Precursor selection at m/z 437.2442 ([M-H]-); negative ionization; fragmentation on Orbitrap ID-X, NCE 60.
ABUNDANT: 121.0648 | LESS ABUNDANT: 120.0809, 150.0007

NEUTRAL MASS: 438.2519
CANDIDATE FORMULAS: C26H34N2O4 (-0.9 ppm), C20H35N6O3P (+1.5 ppm), C19H39FN4O2S2 (+3.7 ppm); 41 CHNOPSFCl formulas within 5 ppm
FORMULA: C26H34N2O4
SMILES: Cc1ccc(C)c(OCC(=O)NC2CCCCC2NC(=O)COc2cc(C)ccc2C)c1
